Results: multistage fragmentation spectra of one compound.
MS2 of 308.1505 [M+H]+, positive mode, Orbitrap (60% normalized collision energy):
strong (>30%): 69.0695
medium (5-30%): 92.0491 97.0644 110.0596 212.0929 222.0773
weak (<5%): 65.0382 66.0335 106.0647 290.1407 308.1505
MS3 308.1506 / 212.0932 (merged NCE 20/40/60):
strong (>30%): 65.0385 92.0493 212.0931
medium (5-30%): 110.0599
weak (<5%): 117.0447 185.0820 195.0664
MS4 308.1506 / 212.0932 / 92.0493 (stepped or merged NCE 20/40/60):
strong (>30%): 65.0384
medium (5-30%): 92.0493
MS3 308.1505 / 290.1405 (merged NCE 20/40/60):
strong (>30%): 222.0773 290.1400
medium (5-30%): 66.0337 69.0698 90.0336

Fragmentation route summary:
C17H18N5O+, minus C6H8O gives C11H10N5+, minus C5H4N4 gives C6H6N+
C17H18N5O+, minus H2O gives C17H16N5+
{"formula": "C17H17N5O", "smiles": "O=C(Nc1cccc(-c2ccc3nncn3n2)c1)C1CCCC1"}
